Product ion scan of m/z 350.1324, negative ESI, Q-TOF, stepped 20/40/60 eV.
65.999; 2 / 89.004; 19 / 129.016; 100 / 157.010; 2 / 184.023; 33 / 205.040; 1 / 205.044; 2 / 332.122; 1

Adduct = [M-H]-
Formula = C17H19F2N3O3
Fragments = 129.016 C6H3F2O-
Smiles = O=C(Cc1noc(COc2cc(F)cc(F)c2)n1)NC1CCCCC1
